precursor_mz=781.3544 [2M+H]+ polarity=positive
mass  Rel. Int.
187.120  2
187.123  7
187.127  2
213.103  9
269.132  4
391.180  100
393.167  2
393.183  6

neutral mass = 390.1726
formula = C19H26N4O3S
precursor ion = C38H53N8O6S2+
fragments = 391.180 C19H27N4O3S+, 213.103 C13H13N2O+, 187.123 C12H15N2+
rdbe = 9
groups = amide, sulfonamide, benzene ring, pyrrolidine, pyrazole
smiles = CCc1c(C(=O)NCC2CCCN2S(C)(=O)=O)cnn1Cc1ccccc1
instrument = Bruker timsTOF Pro 2
collision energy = 40 eV
ccs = 266.7
